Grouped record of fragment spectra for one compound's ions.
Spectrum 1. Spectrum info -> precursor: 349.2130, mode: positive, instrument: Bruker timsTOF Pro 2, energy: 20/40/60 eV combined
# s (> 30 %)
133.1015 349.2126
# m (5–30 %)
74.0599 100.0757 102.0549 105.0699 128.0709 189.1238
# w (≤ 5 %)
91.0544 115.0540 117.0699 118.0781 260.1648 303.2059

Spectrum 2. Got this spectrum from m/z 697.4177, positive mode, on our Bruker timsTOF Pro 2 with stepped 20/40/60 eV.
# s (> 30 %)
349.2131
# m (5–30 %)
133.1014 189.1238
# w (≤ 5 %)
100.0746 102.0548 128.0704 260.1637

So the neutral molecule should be 348.2057 from 349.2130 as [M+H]+, 348.2052 from 697.4177 as [2M+H]+.
formula: C19H28N2O4
fragments: from the [2M+H]+ precursor, 349.2131 C19H29N2O4+; 189.1238 C8H17N2O3+; 133.1014 C10H13+
smiles: Cc1cc(C)c(CC(=O)N2CCOC(CN(C)CC(=O)O)C2)c(C)c1
